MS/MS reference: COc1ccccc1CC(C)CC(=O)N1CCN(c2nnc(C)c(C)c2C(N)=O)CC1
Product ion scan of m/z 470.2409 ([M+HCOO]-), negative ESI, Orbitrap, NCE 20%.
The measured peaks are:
Peak	m/z (Th)	Intensity (%)	ion
1	41.9980	55	CNO-
2	44.9976	42
3	381.2302	2	C22H29N4O2-
4	424.2353	100	C23H30N5O3-
